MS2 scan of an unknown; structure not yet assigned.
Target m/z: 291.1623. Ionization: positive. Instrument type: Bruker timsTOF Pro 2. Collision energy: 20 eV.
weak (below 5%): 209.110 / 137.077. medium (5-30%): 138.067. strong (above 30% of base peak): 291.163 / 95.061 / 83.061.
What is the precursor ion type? [M+H]+
Fragment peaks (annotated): 138.067 C6H8N3O+; 95.061 C5H7N2+; 83.061 C4H7N2+
Assigned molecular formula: C15H19FN4O
Sum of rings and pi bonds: 8
Which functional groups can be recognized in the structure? urea, benzene ring, pyrazole, aryl fluoride
Best-matching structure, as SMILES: Cc1cc(F)ccc1CCNC(=O)NCc1cnn(C)c1
